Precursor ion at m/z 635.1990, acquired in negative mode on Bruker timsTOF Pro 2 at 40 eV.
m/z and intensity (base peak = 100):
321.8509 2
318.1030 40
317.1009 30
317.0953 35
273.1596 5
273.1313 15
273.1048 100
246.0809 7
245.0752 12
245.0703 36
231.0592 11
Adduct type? [2M-H]-
Elemental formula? C16H18N2O3S
Identify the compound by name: 2-{2-[4-(methoxymethyl)thiophen-2-yl]ethenyl}-4-(propan-2-yl)pyrimidine-5-carboxylic acid
Which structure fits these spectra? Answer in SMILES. COCc1csc(C=Cc2ncc(C(=O)O)c(C(C)C)n2)c1
